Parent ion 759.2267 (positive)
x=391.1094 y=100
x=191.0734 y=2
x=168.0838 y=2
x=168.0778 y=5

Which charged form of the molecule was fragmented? [2M+Na]+. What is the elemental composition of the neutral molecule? C20H20N2O3S. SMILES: COc1ccccc1S(=O)(=O)N(C)C(c1ccccc1)c1ccccn1. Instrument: Bruker timsTOF Pro 2. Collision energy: 20/40/60 eV combined. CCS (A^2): 265.0.
